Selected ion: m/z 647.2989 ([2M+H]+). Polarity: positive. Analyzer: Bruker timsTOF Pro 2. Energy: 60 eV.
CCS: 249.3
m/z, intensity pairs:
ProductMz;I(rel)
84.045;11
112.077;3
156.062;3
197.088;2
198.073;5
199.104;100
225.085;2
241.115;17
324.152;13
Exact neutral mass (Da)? 323.1445. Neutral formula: C16H19F2N3O2. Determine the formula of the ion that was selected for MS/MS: C32H39F4N6O4+. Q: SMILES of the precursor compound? C1CN(C(=O)CC2CCC(=O)N2)CCN1c1cccc(F)c1F.
